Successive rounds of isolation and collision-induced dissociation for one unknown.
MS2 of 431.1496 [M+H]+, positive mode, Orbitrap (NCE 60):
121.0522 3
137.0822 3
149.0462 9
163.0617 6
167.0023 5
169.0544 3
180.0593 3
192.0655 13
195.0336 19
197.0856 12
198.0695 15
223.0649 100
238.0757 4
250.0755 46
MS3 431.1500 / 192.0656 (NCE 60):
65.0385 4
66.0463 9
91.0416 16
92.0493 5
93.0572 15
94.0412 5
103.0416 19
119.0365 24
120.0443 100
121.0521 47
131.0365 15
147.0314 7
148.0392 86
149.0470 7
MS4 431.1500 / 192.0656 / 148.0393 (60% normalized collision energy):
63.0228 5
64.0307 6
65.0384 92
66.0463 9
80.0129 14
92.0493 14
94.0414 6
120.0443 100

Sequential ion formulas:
C19H23N6O4S+, minus C9H13N5OS gives C10H10NO3+, minus C2H4O gives C8H6NO2+
Assigned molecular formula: C19H22N6O4S
What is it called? N-(3,4-DIMETHOXYPHENYL)-2-[3-OXO-7-(THIOMORPHOLIN-4-YL)-2H,3H-[1,2,4]TRIAZOLO[4,3-A]PYRIMIDIN-2-YL]ACETAMIDE
SMILES: COc1ccc(NC(=O)Cn2nc3nc(N4CCSCC4)ccn3c2=O)cc1OC
